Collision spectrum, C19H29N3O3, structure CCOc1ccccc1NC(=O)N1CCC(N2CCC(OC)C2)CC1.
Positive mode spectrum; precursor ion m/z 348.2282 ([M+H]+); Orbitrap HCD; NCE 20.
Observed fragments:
# minor (≤ 5 %)
84.081 [C5H10N+] / 179.118 [C10H15N2O+] / 185.165 [C10H21N2O+]
# intermediate (5–30 %)
185.107 [C12H13N2+]
# dominant (> 30 %)
140.107 [C8H14NO+] / 211.144 [C11H19N2O2+] / 348.228 [C19H30N3O3+]
